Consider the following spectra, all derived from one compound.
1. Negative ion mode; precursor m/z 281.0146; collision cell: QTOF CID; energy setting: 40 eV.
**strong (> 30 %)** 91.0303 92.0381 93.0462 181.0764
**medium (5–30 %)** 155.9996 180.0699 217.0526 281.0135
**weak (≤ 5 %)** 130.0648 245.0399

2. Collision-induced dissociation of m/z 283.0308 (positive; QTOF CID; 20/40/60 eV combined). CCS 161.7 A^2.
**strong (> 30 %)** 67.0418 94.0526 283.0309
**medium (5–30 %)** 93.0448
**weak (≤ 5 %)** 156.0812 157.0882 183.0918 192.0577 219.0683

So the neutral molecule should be 282.0219 from 281.0146 as [M-H]-, 282.0235 from 283.0308 as [M+H]+.
Candidate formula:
C12H11ClN2O2S
Which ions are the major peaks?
from the [M+H]+ precursor, 94.0526 C5H6N2+, 93.0448 C5H5N2+
Structure, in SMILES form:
Cc1ccc(S(=O)(=O)Nc2cccnc2)c(Cl)c1
